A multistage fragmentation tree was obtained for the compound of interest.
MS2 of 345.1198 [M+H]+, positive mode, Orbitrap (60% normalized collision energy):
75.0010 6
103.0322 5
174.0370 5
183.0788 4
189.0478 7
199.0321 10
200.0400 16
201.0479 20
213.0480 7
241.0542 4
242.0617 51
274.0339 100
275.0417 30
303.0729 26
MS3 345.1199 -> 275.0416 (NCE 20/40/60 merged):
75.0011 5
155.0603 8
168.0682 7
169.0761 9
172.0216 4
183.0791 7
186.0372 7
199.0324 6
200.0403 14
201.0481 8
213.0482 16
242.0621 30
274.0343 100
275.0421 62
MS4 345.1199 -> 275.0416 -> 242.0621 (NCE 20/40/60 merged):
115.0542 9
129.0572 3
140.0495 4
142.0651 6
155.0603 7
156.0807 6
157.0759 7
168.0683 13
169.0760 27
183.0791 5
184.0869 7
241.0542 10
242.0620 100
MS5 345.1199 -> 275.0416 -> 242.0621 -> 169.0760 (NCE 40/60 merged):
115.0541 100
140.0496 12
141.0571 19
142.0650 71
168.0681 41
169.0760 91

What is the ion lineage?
C17H21N4S2+ -(C5H10)-> C12H11N4S2+ -(HS)-> C12H10N4S+
Neutral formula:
C17H20N4S2
Structure, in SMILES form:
CCn1c(SC(C)C)nnc1-c1cc(-c2ccccc2)sc1N
